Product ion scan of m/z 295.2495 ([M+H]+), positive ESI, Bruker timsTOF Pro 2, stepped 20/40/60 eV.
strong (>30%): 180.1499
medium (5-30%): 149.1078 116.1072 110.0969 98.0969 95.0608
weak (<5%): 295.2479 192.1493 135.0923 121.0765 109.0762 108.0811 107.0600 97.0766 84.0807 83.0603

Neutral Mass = 294.2420
Fragments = 180.1499 C10H18N3+, 149.1078 C9H13N2+, 98.0969 C6H12N+
Formula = C16H30N4O
Smiles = CCC(COC)NCC1CCCN(C)C1c1cncn1C
Name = (1-methoxybutan-2-yl)({[(2R,3S)-1-methyl-2-(1-methyl-1H-imidazol-5-yl)piperidin-3-yl]methyl})amine
